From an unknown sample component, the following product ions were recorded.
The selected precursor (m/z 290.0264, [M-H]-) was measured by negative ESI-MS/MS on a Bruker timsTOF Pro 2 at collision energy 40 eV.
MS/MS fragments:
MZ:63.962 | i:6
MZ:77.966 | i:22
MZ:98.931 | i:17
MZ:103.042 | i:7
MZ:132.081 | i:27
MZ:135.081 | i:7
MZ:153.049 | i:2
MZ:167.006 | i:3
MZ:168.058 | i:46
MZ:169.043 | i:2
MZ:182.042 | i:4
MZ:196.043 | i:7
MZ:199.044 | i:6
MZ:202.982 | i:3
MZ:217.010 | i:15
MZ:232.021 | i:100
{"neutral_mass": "291.0332", "precursor_ion": "C11H13ClNO4S-", "fragments": "232.021 C9H11ClNO2S-; 217.010 C9H10ClO2S-; 196.043 C9H10NO2S-; 77.966 NO2S-; 63.962 O2S-", "formula": "C11H14ClNO4S", "rdbe": "5", "smiles": "OC(=O)CNS(=O)(=O)c1cc(CCC)ccc1Cl"}
